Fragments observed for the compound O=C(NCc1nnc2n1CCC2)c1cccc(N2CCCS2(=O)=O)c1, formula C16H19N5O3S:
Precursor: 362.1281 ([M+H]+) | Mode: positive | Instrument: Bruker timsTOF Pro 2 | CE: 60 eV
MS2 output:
strong (>30%): 104.050 117.058 132.045
medium (5-30%): 77.039 105.070 122.072 132.081 224.038
